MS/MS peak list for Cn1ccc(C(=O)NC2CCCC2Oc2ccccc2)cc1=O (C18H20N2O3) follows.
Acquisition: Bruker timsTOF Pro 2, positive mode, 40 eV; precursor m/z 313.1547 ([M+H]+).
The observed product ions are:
219.113 : 15 [C12H15N2O2+], 191.119 : 24 [C11H15N2O+], 174.092 : 7 [C11H12NO+], 153.067 : 35 [C7H9N2O2+], 149.084 : 13 [C9H11NO+], 148.077 : 9 [C9H10NO+], 136.040 : 100 [C7H6NO2+], 125.072 : 5 [C6H9N2O+], 110.060 : 3 [C6H8NO+], 109.052 : 17 [C6H7NO+]
108.045 : 58 [C6H6NO+], 107.051 : 2 [C7H7O+], 95.050 : 5 [C6H7O+], 80.050 : 43 [C5H6N+], 78.034 : 8 [C5H4N+], 67.018 : 3 [C4H3O+]
CCS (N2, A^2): 171.9
